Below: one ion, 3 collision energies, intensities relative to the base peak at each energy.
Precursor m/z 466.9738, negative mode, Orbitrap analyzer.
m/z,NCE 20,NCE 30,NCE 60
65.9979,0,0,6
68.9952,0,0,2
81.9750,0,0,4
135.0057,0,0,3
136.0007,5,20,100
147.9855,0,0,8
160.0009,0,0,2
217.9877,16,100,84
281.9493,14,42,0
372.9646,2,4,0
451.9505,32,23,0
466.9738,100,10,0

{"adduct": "[M-H]-", "formula": "C16H12ClF3N2O5S2", "smiles": "COc1cc(Cl)c(NS(=O)(=O)c2cc(-c3cc(C(F)(F)F)on3)cs2)c(OC)c1"}
